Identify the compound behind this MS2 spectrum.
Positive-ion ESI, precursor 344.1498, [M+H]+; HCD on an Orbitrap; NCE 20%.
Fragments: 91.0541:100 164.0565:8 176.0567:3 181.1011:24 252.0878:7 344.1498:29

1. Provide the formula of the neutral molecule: C20H17N5O
2. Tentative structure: c1(CN(Cc2ccccc2)C(=O)c2nc3ncccn3n2)ccccc1
